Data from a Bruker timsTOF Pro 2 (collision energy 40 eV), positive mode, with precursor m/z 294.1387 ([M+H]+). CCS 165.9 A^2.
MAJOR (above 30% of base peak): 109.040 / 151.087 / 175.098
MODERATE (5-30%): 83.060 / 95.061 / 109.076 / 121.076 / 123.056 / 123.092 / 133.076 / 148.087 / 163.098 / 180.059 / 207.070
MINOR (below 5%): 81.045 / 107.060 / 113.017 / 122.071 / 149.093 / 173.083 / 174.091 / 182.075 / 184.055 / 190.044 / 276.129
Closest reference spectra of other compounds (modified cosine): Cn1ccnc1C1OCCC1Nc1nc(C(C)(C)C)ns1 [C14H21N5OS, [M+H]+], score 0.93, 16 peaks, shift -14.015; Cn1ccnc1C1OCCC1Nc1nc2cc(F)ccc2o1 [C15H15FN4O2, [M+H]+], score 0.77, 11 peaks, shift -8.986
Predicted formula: C13H19N5OS
Give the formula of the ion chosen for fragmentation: C13H20N5OS+
MS2 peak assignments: 151.087 C8H11N2O+, 133.076 C8H9N2+, 123.092 C7H11N2+, 123.056 C6H7N2O+, 121.076 C7H9N2+, 109.076 C6H9N2+, 109.040 C5H5N2O+, 83.060 C4H7N2+
What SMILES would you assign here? CC(C)c1nsc(NC2CCOC2c2nccn2C)n1
